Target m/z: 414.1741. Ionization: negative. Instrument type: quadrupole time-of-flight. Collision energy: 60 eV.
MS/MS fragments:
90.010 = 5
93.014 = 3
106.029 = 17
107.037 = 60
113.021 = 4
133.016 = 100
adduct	[M-H]-
neutral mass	415.1820
fragments	133.016 C5HN4O-; 113.021 C6H3F2-; 106.029 C6H4NO-; 90.010 C4N3-
formula	C21H23F2N5O2
rdbe	12
smiles	CC(C)(C)n1cc(C#N)c(NC(=O)C2CCN(C(=O)c3ccc(F)cc3F)CC2)n1
